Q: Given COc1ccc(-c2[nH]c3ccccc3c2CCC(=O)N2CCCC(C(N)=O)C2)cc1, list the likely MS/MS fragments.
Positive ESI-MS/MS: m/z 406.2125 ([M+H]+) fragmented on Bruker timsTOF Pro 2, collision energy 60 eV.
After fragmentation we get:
#m/z, INTENSITY
84.0814, 0.07
112.0768, 0.07
129.1034, 0.03
178.0785, 0.05
192.0820, 0.09
193.0894, 0.23
194.0765, 0.15
204.0820, 0.42
205.0895, 1.00
208.0894, 0.05
209.0978, 0.09
220.0767, 0.15
221.0843, 0.22
234.0920, 0.03
235.1002, 0.09
236.1079, 0.62
Ion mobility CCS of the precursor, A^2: 190.3
